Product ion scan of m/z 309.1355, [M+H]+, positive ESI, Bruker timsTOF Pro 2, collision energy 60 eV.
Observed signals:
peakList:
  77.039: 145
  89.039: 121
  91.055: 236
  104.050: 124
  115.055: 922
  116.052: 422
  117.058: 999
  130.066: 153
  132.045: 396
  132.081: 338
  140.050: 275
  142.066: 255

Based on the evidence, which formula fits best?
C17H16N4O2
Which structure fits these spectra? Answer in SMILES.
CC1Cc2ccccc2N1C(=O)c1cc(Cn2cccn2)on1
